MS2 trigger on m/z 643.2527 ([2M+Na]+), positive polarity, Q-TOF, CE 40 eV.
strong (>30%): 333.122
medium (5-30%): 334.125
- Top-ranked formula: C18H18N2O3
- Assigned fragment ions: 333.122 C18H18N2NaO3+
- Index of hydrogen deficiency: 11
